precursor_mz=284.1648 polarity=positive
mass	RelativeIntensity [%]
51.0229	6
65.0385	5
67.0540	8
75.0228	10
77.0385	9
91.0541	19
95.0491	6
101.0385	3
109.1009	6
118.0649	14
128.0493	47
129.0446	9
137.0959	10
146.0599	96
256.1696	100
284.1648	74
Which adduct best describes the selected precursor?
[M+H-H2O]+
What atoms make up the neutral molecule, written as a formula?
C18H23NO3
Fragment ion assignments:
256.1696 C17H22NO+, 146.0599 C9H8NO+, 128.0493 C9H6N+, 118.0649 C8H8N+, 91.0541 C7H7+
How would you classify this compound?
Indoles and derivatives
Report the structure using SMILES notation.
c1ccc2c(c1)N(C(=O)C1CCC(C)(C(=O)O)C1(C)C)CC2
Chemical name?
3-(2,3-dihydro-1H-indol-1-ylcarbonyl)-1,2,2-trimethylcyclopentanecarboxylic acid
Instrument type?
Orbitrap ID-X, MSn scans merged into one pseudo-MS2
Which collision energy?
NCE 20/30/40/60 merged
